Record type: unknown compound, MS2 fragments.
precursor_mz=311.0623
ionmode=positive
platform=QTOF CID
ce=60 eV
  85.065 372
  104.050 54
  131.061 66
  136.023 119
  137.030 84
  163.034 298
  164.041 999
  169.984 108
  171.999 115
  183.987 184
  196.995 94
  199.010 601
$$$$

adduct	[M+H]+
formula	C14H15ClN2O2S
smiles	Clc1ccc(C)c2nc(NC(=O)C3OCCC3C)sc12
